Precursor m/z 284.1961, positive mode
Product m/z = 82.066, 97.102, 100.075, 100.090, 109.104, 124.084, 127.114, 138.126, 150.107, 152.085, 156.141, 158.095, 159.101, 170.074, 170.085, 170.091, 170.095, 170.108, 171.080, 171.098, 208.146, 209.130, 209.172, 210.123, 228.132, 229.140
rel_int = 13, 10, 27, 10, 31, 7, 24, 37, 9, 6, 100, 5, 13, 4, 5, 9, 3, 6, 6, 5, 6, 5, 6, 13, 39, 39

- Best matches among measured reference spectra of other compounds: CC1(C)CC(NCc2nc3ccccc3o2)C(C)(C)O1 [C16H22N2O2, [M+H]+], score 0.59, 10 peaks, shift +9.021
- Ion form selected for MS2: [M+H]+
- Neutral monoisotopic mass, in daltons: 283.1896
- Formula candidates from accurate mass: C9H26ClN7O (+0.3 ppm), C14H25N3O3 (-2.7 ppm), C11H26FN3O4 (-6.7 ppm); 9 CHNOPSFCl formulas within 10 ppm
- Formula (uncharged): C14H25N3O3
- What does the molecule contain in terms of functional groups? methoxy, secondary amine
- In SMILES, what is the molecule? COC(C)c1noc(CNC2CC(C)(C)OC2(C)C)n1
- Instrument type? Bruker timsTOF Pro 2
- Collision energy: 20 eV
- Collision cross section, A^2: 170.4
